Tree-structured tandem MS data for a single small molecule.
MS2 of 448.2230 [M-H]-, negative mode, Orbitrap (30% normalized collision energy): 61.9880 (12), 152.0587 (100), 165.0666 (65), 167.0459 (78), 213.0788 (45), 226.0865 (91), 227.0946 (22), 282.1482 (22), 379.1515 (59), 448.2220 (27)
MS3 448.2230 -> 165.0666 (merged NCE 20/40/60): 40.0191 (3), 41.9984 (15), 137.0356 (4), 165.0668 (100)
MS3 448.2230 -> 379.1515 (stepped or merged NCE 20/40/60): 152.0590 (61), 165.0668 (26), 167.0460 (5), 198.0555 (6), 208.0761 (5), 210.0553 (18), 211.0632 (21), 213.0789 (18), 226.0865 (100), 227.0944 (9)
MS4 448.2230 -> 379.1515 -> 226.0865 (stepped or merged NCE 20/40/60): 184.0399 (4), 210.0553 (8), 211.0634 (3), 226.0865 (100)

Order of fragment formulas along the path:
C26H30N3O4- -(C18H21NO2)-> C8H9N2O2-
C26H30N3O4- -(C5H9)-> C21H21N3O4- -(C7H9N2O2)-> C14H12NO2-
What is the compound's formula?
C26H31N3O4
Superclass/class:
Organoheterocyclic compounds > Benzopyrans > 1-benzopyrans
Structure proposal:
C=CC(C)(C)C1(CC2NC(=O)C3CCCN3C2=O)C(=O)Nc2cc3c(cc21)C=CC(C)(C)O3
Identified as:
Asperversiamide H
What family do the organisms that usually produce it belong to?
Trichocomaceae
